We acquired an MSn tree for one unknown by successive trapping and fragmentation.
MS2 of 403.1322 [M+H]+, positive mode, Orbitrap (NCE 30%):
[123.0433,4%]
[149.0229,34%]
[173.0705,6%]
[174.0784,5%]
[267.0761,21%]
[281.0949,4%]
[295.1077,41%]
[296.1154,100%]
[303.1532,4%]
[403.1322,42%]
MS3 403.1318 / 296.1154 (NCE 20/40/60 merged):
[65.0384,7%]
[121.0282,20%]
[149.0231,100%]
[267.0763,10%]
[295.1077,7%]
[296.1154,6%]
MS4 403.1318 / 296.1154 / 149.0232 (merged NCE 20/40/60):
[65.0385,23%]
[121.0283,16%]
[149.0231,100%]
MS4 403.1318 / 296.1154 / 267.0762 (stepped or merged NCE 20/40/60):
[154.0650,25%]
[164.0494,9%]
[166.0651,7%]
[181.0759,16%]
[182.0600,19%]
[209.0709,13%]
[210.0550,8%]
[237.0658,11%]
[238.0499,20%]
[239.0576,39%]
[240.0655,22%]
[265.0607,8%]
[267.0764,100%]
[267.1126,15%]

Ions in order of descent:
C20H23N2O5S+, minus C3H7O2S gives C17H16N2O3+, minus C9H11N2 gives C8H5O3+
C20H23N2O5S+, minus C3H7O2S gives C17H16N2O3+, minus C2H5 gives C15H11N2O3+
Question: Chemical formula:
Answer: C20H22N2O5S
Question: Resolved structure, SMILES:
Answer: CCCS(=O)(=O)N1CCCc2ccc(NC(=O)c3ccc4c(c3)OCO4)cc21
